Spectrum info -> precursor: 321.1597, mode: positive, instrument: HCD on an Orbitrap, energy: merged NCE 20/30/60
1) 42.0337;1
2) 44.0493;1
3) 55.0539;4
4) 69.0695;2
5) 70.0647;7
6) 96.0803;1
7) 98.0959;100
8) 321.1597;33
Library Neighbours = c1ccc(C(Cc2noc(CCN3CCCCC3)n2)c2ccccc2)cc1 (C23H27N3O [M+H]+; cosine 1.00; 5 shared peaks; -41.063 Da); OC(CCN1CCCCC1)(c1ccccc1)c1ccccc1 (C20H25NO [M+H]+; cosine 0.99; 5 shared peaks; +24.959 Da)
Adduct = [M+H]+
Formula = C20H20N2O2
Smiles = O=C(CN1CCCCC1)Nc1cccc2c1C(=O)c1ccccc1-2
